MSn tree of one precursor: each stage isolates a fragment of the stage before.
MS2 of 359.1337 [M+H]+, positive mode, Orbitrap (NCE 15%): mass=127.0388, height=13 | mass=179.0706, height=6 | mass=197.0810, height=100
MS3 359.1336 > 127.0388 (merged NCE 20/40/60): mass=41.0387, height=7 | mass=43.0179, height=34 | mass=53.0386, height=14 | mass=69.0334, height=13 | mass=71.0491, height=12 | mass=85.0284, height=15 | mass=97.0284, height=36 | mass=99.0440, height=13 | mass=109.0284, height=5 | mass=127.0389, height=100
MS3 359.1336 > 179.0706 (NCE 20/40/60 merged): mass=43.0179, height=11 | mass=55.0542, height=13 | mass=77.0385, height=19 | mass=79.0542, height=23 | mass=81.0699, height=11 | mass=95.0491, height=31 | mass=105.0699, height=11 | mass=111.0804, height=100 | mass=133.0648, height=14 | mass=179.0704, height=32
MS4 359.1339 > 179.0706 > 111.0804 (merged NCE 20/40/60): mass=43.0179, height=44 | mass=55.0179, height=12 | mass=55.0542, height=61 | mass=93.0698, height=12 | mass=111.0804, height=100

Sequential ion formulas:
C16H23O9+ -(C10H16O6)-> C6H7O3+
C16H23O9+ -(C6H12O6)-> C10H11O3+ -(C3O2)-> C7H11O+
Formula	C16H22O9
Np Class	Terpenoids > Monoterpenoids
Smiles	C=CC1C(OC2OC(CO)C(O)C(O)C2O)OC=C2C(=O)OCCC21
Name	Sweroside
